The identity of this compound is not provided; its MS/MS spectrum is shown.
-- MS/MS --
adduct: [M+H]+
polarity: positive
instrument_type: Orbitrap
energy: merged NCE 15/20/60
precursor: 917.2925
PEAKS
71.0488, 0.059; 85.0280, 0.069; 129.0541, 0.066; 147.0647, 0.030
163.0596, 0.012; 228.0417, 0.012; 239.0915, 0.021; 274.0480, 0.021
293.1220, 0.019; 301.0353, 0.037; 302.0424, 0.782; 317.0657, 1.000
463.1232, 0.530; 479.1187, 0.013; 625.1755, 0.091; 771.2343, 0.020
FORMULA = C40H52O24
SMILES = COc1c(OC2OC(C)C(O)C(O)C2O)cc2oc(-c3ccc(O)cc3)c(OC3OC(COC4OC(C)C(O)C(O)C4O)C(O)C(O)C3OC3OC(C)C(O)C(O)C3O)c(=O)c2c1O
